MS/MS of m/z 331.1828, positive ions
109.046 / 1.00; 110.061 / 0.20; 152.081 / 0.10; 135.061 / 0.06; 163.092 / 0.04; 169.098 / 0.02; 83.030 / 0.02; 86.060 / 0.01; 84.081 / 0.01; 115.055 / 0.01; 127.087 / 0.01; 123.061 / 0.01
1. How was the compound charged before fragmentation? [M+H]+
2. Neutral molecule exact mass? 330.1744
3. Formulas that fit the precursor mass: C9H24F2N8OS (-2.0 ppm), C19H23FN2O2 (+3.5 ppm), C16H27ClF4 (+5.4 ppm), C22H22N2O (+7.0 ppm); 37 CHNOPSFCl formulas within 10 ppm
4. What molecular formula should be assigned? C19H23FN2O2
5. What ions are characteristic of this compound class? 109.046 = fluorobenzyl
6. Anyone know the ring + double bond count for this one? 9
7. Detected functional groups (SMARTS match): amide; benzene ring; aryl fluoride
8. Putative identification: 3-(3,5-dimethyl-1,2-oxazol-4-yl)-N-{[1-(4-fluorophenyl)cyclobutyl]methyl}propanamide
9. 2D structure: Cc1noc(C)c1CCC(=O)NCC1(c2ccc(F)cc2)CCC1
10. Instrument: Bruker timsTOF Pro 2
11. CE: 40 eV
12. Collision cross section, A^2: 168.6
